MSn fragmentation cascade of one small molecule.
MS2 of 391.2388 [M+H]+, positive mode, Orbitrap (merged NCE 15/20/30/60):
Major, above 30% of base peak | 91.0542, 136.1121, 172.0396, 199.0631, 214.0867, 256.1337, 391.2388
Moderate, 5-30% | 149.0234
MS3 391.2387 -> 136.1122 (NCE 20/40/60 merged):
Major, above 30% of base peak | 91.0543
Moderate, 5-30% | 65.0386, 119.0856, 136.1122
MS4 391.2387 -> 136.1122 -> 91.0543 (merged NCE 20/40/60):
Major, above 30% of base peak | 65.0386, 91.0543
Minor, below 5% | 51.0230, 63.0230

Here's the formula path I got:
C25H31N2O2+ -(C16H17NO2)-> C9H14N+ -(C2H7N)-> C7H7+
Q: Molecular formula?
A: C25H30N2O2
Q: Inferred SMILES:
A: CC(C)c1cc(C=C(C#N)C(=O)NCCCc2ccccc2)cc(C(C)C)c1O
